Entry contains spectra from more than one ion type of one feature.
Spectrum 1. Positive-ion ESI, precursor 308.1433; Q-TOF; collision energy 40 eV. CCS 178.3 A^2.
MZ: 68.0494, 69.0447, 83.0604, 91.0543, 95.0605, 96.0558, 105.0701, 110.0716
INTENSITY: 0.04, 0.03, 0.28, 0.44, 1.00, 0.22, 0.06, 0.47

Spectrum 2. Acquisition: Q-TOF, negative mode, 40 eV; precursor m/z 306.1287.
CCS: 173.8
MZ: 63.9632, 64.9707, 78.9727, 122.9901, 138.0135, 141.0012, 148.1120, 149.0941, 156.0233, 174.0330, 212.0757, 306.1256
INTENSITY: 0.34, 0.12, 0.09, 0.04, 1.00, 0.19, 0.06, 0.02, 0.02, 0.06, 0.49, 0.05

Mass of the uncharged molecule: 307.1360 from 308.1433 as [M+H]+, 307.1360 from 306.1287 as [M-H]-.
Formula	C15H21N3O2S
Fragments	from the [M-H]- precursor, 212.0757 C10H14NO2S-; 141.0012 C6H5O2S-; 138.0135 C5H4N3S-; 64.9707 HO2S-; 63.9632 O2S-
Name	2-tert-butyl-N-[(1-methyl-1H-pyrazol-4-yl)methyl]benzene-1-sulfonamide
Smiles	Cn1cc(CNS(=O)(=O)c2ccccc2C(C)(C)C)cn1
